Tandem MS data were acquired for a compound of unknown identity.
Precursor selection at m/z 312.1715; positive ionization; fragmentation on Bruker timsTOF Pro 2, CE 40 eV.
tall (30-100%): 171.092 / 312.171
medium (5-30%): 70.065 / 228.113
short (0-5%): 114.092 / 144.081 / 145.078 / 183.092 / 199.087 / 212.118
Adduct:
[M+H]+
exact_mass_neutral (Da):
311.1634
Elemental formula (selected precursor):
C18H22N3O2+
Which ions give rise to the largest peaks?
228.113 C13H14N3O+; 171.092 C11H11N2+; 145.078 C9H9N2+; 114.092 C6H12NO+; 70.065 C4H8N+
What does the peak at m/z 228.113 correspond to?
C13H14N3O+
Identify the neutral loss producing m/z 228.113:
C5H8O
Any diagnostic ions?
70.065 = pyrrolinium (proline/pyrrolidine immonium)
Molecular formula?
C18H21N3O2
Double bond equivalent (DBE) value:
10
Which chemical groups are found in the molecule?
lactam, benzene ring, pyridine
Predicted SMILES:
O=C1C(Nc2ccnc3ccccc23)CCN1C1CCOCC1
